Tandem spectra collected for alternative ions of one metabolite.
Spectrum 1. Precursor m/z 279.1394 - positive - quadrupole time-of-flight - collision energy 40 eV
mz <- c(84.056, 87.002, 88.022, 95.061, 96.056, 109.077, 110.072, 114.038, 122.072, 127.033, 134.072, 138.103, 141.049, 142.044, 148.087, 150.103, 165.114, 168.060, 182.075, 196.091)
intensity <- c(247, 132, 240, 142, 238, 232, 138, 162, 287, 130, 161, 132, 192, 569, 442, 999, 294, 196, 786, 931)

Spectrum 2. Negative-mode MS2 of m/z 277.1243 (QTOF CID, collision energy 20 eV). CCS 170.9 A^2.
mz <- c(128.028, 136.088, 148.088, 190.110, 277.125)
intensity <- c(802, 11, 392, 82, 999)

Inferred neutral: 278.1321 from 279.1394 as [M+H]+, 278.1316 from 277.1243 as [M-H]-
{"formula": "C12H18N6S", "fragments": "from the [M+H]+ precursor, 196.091 C9H14N3S+, 182.075 C8H12N3S+, 150.103 C8H12N3+, 148.087 C8H10N3+, 142.044 C5H8N3S+", "smiles": "CCc1nsc(N2CCCCC2c2n[nH]c(C)n2)n1"}
